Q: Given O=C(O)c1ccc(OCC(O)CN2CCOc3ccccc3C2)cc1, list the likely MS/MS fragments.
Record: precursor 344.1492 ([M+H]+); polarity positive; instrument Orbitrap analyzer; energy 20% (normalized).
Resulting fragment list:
strong (>30%): 344.149
medium (5-30%): 98.060 133.065 175.039 206.118 236.092 238.108
weak (<5%): 193.050
